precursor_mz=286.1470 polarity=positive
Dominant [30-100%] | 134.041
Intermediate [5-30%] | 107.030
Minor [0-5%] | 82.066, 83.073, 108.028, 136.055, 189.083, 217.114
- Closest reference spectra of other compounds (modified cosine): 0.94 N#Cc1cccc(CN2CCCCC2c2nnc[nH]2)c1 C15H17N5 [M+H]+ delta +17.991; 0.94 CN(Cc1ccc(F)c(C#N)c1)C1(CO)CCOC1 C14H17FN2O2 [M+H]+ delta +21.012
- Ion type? [M+H]+
- Top-ranked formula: C15H16FN5
- Suggested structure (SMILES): N#Cc1ccc(F)cc1CN1CCCCC1c1nc[nH]n1
- Instrument: Bruker timsTOF Pro 2
- Collision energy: 60 eV
- Collision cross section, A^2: 160.5
